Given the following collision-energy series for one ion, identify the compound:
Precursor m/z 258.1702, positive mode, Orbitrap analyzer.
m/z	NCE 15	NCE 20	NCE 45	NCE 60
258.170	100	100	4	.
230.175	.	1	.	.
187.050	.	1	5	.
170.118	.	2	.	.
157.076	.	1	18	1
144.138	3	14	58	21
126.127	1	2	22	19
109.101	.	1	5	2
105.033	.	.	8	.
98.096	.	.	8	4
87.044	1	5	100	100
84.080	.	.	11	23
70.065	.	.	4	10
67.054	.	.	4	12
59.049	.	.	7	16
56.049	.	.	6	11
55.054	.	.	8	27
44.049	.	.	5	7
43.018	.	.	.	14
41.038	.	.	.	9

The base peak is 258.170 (C13H24NO4+) when the collision energy is low and 87.044 (C4H7O2+) when it is high.
ADDUCT	[M+H]+
FORMULA	C13H23NO4
SMILES	CCC1(CO)CCN(C(=O)C2COCCO2)CC1
